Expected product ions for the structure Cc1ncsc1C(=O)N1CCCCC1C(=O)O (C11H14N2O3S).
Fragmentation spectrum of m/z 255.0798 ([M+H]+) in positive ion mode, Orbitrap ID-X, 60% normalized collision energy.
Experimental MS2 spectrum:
44.9792:99 55.0540:29[C4H7+] 56.0492:244[C3H6N+] 67.0176:21[C4H3O+] 67.0539:30[C5H7+] 69.0695:52[C5H9+] 70.9947:270 73.0103:211 82.0648:32[C5H8N+] 84.0804:999[C5H10N+] 86.0960:22[C5H12N+] 98.0055:227[C4H4NS+] 100.0212:609[C4H6NS+] 101.0052:42 126.0005:464[C5H4NOS+] 128.0161:23[C5H6NOS+] 128.0702:241[C6H10NO2+] 144.0111:98
